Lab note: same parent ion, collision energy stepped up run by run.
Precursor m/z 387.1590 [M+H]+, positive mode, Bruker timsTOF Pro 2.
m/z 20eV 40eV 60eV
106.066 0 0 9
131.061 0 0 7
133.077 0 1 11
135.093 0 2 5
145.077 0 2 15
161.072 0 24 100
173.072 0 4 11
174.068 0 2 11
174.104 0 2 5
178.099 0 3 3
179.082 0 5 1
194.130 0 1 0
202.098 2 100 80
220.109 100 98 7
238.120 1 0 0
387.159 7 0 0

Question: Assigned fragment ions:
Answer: 202.098 C11H12N3O+, 173.072 C10H9N2O+, 145.077 C9H9N2+, 133.077 C8H9N2+
Question: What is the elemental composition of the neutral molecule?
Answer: C20H23ClN4O2
Question: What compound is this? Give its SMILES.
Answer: CC(=O)NCC1CCn2ncc(C(=O)NC3CC3c3ccc(Cl)cc3)c2C1
